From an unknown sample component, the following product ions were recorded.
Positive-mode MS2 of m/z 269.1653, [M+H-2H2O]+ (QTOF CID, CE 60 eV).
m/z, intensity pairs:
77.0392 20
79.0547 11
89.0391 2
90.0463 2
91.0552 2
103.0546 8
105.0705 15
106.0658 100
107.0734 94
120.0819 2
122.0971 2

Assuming [M+H-2H2O]+, what neutral mass results? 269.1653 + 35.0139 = 304.1792 Da.
Mass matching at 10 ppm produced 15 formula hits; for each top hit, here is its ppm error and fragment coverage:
C17H24N2O3 +1.5 ppm, 98%
C14H25FN2O4 -2.2 ppm, 98%
C11H25N6O2P +4.9 ppm, 99%
C10H21FN8O2 +6.6 ppm, 98%
C14H28N2O3S -9.6 ppm, 98%
Parsimony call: C17H24N2O3 (+1.5 ppm, RDBE 7) beats C11H25N6O2P, which covers the fragments equally but needs more heteroatom kinds.
Main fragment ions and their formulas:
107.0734 C7H9N+, loss of C10H12NO
106.0658 C7H8N+, loss of C10H13NO
105.0705 C8H9+, loss of C9H12N2O
79.0547 C6H7+, loss of C11H14N2O
77.0392 C6H5+, loss of C11H16N2O; phenyl
Rough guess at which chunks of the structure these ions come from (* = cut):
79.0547 *c1ccccc1*
77.0392 *c1ccccc1*
Verdict: methyl 2-{4-[(3,4-dihydro-2H-1-benzopyran-4-yl)amino]piperidin-1-yl}acetate, formula C17H24N2O3, SMILES COC(=O)CN1CCC(NC2CCOc3ccccc32)CC1.
